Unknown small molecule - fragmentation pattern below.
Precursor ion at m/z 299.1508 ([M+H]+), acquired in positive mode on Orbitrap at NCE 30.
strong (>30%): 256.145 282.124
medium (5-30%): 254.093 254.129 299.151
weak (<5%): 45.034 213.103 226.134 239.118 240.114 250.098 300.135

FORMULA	C16H18N4O2
SMILES	COCc1cncc(-c2cnc3c(c2)CCCN3C(N)=O)c1
